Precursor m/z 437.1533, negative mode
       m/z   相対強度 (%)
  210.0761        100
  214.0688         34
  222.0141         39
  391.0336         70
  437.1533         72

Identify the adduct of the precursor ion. [M-H]-. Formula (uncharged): C24H26N2O4S. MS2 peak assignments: 214.0688 C13H12NS-, 210.0761 C10H12NO4-. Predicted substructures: amide; methoxy; aniline nitrogen; benzene ring; thiophene. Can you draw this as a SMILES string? COc1cc(C(=O)NCC(c2cccs2)N2CCc3ccccc32)cc(OC)c1OC. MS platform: Orbitrap ID-X. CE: NCE 20.
